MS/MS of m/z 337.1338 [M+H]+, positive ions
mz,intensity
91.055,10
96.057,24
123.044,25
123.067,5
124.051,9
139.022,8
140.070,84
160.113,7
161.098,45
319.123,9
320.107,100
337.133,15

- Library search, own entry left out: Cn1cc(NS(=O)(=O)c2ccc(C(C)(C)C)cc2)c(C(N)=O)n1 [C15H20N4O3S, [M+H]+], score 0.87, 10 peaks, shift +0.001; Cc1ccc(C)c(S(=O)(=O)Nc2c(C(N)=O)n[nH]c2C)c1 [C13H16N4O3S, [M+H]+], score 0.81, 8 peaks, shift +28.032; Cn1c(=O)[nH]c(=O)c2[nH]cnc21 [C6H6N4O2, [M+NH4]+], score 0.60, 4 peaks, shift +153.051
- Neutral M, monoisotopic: 336.1256
- Formula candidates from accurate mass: C15H20N4O3S (+2.7 ppm), C18H16F4N2 (+4.6 ppm), C9H21N8O2PS (+5.8 ppm), C8H20F3N6O3P (-6.4 ppm), C13H25ClF3O2P (+9.7 ppm); 65 CHNOPSFCl formulas within 10 ppm
- Give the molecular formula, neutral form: C15H20N4O3S
- Which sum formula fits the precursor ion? C15H21N4O3S+
- Predicted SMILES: Cc1[nH]nc(C(N)=O)c1NS(=O)(=O)c1ccc(CC(C)C)cc1
- Instrument: Bruker timsTOF Pro 2
- CE: stepped 20/40/60 eV
- Collision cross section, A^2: 178.5
